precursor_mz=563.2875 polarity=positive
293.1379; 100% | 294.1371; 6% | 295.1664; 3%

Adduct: [2M+Na]+
Formula: C15H18N4O
Precursor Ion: C30H36N8NaO2+
Fragments: 293.1379 C15H18N4NaO+
Instrument: Bruker timsTOF Pro 2
Collision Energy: 40 eV
Ccs: 253.5
